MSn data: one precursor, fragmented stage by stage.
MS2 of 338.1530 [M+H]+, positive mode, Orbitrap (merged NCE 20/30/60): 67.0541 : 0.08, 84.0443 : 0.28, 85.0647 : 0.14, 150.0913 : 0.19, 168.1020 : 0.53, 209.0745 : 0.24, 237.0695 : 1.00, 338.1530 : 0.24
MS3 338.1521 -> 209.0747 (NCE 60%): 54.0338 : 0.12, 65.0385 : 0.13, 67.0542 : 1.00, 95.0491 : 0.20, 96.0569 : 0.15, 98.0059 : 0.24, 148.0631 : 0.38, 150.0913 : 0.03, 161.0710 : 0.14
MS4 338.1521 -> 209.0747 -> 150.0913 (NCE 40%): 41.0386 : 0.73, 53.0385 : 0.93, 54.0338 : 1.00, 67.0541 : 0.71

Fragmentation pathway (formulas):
C16H24N3O3S+ -(C6H11NO2)-> C10H13N2OS+ -(CHNS)-> C9H12NO+
{"formula": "C16H23N3O3S", "smiles": "CC(C)c1cc(=O)n2c(n1)SCC2CC(=O)NCC1CCCO1"}
